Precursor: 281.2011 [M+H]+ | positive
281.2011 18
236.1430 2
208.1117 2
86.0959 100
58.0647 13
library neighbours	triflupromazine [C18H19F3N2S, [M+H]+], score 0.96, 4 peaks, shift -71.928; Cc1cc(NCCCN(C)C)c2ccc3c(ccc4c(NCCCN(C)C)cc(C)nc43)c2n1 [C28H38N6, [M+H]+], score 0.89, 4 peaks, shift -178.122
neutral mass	280.1939
candidate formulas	C19H24N2 (-0.4 ppm), C9H22F2N8 (+1.0 ppm), C11H28N4O2S (+1.9 ppm), C16H25FN2O (-4.5 ppm)
formula	C19H24N2
smiles	CN(C)CCCN1c2ccccc2CCc2ccccc21
name	imipramine
instrument	Orbitrap ID-X
collision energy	20% (normalized)
